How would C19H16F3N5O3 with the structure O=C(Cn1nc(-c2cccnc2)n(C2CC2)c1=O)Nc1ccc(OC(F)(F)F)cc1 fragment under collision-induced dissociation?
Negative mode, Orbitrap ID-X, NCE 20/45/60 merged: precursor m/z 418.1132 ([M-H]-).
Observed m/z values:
mz = [41.9980,84.9901,111.0558,172.0874,173.0460,176.0321,201.0774,215.0929,231.0378,258.0249,375.1064,418.1126];
intensity = [0.13,0.31,0.13,0.13,0.06,0.29,0.44,0.04,0.27,0.89,0.04,1.00];
